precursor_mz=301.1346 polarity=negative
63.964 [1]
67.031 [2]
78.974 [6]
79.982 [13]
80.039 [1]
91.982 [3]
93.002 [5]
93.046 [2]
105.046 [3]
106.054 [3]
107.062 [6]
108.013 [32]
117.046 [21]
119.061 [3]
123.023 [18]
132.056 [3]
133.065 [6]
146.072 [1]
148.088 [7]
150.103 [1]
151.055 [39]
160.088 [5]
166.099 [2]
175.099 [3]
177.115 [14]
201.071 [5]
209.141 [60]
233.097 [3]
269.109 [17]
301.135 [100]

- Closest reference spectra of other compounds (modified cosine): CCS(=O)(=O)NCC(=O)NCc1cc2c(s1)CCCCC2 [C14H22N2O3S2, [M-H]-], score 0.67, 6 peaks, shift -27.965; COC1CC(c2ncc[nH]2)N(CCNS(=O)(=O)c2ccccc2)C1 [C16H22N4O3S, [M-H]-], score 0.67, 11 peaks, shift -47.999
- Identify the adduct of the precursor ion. [M-H]-
- Monoisotopic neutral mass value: 302.1413
- Formula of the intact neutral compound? C12H22N4O3S
- Fragmentation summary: 209.141 C10H17N4O-, 151.055 C4H11N2O2S-, 108.013 C2H6NO2S-
- Best-matching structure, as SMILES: CCS(=O)(=O)NCCN1CC(OC)CC1c1ncc[nH]1
- Instrument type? Bruker timsTOF Pro 2
- Energy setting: stepped 20/40/60 eV
- Collision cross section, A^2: 168.6
